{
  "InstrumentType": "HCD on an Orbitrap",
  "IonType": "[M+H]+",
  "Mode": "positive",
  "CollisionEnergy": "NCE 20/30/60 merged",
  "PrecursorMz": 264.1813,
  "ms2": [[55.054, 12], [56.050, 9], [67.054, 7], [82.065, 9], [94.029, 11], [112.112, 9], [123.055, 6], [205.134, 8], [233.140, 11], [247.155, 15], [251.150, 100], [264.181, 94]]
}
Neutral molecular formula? C13H21N5O
Structural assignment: CNC(=O)c1ccc(N2CCC(CCN)CC2)nn1
